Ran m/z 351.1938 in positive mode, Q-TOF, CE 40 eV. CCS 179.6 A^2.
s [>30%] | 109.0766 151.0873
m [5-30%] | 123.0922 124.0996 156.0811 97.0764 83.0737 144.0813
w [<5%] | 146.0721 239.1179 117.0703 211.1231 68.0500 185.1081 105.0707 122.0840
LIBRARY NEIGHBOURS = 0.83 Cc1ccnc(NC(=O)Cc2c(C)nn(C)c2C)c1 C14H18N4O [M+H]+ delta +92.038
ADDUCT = [M+H]+
FORMULA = C19H22N6O
FRAGMENTS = 151.0873 C8H11N2O+; 146.0721 C8H8N3+; 124.0996 C7H12N2+; 123.0922 C7H11N2+; 109.0766 C6H9N2+; 97.0764 C5H9N2+; 83.0737 C5H9N+; 68.0500 C4H6N+
SMILES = Cc1nn(C)cc1CCC(=O)N1CC(n2cc(-c3ccccc3)nn2)C1
